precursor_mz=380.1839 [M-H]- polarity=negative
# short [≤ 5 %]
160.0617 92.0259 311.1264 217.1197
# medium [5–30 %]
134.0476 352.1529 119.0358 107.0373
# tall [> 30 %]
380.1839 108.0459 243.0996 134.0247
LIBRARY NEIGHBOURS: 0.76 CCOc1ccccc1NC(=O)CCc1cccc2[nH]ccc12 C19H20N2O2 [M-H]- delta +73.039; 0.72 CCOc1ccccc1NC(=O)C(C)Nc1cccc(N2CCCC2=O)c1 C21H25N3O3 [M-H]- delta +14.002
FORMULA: C19H23N7O2
FRAGMENTS: 352.1529 C17H18N7O2-, 243.0996 C11H11N6O-, 134.0476 C5H4N5-, 134.0247 C7H4NO2-, 108.0459 C6H6NO-
SMILES: N1(CC(=O)Nc2ccccc2OCC)CCN(c2ccc3nncn3n2)CC1
INSTRUMENT: Bruker timsTOF Pro 2
COLLISION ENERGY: stepped 20/40/60 eV
CCS: 200.4
